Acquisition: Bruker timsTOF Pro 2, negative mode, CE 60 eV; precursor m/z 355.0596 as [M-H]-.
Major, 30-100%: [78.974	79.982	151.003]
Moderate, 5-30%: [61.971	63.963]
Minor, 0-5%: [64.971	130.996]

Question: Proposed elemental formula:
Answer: C15H17FN2O3S2
Question: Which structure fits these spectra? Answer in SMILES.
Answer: NS(=O)(=O)CC1CCCN(C(=O)c2cc3c(F)cccc3s2)C1
